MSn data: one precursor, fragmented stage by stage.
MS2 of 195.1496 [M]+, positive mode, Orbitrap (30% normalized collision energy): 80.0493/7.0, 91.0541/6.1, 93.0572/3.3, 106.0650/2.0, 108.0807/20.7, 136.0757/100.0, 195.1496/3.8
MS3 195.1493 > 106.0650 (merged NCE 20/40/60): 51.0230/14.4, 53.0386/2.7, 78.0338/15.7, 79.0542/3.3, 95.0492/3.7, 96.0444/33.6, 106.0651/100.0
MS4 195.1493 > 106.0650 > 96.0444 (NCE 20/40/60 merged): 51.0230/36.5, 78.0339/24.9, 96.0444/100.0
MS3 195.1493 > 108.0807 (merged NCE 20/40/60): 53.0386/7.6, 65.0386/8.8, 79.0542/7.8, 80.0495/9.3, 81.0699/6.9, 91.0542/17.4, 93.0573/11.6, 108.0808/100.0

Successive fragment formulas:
C11H19N2O+ -(C4H11NO)-> C7H8N+
C11H19N2O+ -(C4H9NO)-> C7H10N+
Q: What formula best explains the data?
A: C11H19N2O+
Q: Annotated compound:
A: Oxotremorine M
Q: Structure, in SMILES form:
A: C[N+](C)(C)CC#CCN1CCCC1=O
